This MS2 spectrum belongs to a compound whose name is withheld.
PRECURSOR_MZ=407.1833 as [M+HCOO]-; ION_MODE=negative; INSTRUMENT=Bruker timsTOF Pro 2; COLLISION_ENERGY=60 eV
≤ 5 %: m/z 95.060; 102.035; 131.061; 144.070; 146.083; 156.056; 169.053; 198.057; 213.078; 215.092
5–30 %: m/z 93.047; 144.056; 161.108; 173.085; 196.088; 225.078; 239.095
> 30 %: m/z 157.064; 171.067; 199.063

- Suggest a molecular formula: C20H22N6O
- SMILES: Cn1nccc1C12CCC(C1)C2C(=O)NCc1cccc(-c2nnc[nH]2)c1
- Annotated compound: 1-(1-methyl-1H-pyrazol-5-yl)-N-{[3-(4H-1,2,4-triazol-3-yl)phenyl]methyl}bicyclo[2.1.1]hexane-5-carboxamide
